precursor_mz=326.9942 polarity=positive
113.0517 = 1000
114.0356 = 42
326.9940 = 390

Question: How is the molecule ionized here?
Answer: [M+H]+
Question: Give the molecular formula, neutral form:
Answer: C13H9BrF2N2O
Question: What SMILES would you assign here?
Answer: Fc1ccc(Br)c(CC(=O)Nc2ccncc2F)c1
Question: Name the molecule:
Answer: 2-(2-bromo-5-fluorophenyl)-N-(3-fluoropyridin-4-yl)acetamide
Question: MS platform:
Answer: Bruker timsTOF Pro 2
Question: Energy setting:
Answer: 20 eV
Question: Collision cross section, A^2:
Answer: 162.2
